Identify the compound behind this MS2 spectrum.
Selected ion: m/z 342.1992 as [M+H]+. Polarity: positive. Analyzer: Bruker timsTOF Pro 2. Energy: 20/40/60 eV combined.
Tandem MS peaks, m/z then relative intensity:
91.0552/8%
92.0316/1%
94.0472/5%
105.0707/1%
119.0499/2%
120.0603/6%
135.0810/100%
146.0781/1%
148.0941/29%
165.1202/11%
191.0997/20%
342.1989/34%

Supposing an [M+H]+ ion, M works out to 342.1992 - 1.0073 = 341.1919 Da.
Searched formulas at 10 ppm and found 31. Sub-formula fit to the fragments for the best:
C17H25F2N3O2 +1.3 ppm, 100%
C13H21F2N9 +9.2 ppm, 100%
C15H27N5O2S +9.9 ppm, 100%
C17H25F2N3O2 and C13H21F2N9 explain the fragments about equally well. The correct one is C17H25F2N3O2 (+1.3 ppm, RDBE 6).
Consistent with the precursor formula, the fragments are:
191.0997 C8H13F2N2O+, loss of C9H13NO
165.1202 C7H15F2N2+, loss of C10H11NO2
148.0941 C7H12F2N+, loss of C10H14N2O2
135.0810 C9H11O+, loss of C8H15F2N3O
120.0603 C5H8F2N+, loss of C12H18N2O2
94.0472 C3H6F2N+, loss of C14H20N2O2
Substructures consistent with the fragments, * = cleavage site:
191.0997 *C(=O)NC1CCN(CC(F)F)CC1
165.1202 *NC1CCN(CC(F)F)CC1
148.0941 *C1CCN(CC(F)F)CC1
135.0810 *Cc1ccc(OC)c(C)c1
Our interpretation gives 1-[1-(2,2-difluoroethyl)piperidin-4-yl]-3-[(4-methoxy-3-methylphenyl)methyl]urea (C17H25F2N3O2): COc1ccc(CNC(=O)NC2CCN(CC(F)F)CC2)cc1C
